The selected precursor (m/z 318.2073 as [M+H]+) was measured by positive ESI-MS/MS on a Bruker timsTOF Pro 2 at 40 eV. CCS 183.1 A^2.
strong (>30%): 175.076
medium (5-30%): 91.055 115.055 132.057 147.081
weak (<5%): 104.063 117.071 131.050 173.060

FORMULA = C19H27NO3
SMILES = CCCC1(CO)CCN(C(=O)c2ccc(OC)c(C3CC3)c2)C1
NAME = [1-(3-cyclopropyl-4-methoxybenzoyl)-3-propylpyrrolidin-3-yl]methanol
